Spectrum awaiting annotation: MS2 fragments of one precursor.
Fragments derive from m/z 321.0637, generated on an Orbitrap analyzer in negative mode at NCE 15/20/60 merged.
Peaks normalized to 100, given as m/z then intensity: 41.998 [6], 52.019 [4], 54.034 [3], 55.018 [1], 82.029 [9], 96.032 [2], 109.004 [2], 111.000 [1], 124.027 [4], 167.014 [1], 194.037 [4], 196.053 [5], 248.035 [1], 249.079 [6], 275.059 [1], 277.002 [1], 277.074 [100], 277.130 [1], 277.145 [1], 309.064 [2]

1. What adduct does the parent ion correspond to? [M-H]-
2. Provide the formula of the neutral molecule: C15H15ClN2O4
3. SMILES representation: O=C(O)C(CC)(NC(=O)c1ncoc1C)c1ccc(Cl)cc1
